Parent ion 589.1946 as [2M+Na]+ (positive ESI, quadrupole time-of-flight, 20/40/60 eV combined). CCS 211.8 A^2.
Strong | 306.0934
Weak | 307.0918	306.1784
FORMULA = C11H16F3NO4
